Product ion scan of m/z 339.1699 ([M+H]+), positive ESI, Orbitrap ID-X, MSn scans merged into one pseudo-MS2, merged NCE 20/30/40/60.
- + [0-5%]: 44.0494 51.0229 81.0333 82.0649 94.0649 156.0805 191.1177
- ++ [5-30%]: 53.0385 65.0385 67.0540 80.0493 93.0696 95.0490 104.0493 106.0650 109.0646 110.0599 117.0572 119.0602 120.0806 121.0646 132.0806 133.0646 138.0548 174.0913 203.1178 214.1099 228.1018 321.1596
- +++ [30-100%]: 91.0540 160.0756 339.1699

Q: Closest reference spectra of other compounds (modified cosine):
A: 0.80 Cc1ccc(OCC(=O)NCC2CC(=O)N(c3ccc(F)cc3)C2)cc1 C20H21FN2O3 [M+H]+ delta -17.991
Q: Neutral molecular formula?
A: C20H22N2O3
Q: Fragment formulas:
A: 160.0756 C10H10NO+; 138.0548 C7H8NO2+; 91.0540 C7H7+
Q: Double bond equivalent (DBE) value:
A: 11
Q: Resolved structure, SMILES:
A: Cc1ccccc1OCC(=O)NCC1CC(=O)N(c2ccccc2)C1
